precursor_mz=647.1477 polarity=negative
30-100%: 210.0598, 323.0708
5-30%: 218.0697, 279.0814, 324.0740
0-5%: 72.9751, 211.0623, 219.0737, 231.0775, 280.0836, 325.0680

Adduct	[2M-H]-
Formula	C14H16N2O5S
Fragments	323.0708 C14H15N2O5S-
Smiles	COc1ccc(CNC(=O)CN2CSCC2=O)cc1C(=O)O
Instrument	Bruker timsTOF Pro 2
Collision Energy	stepped 20/40/60 eV
Ccs	239.6
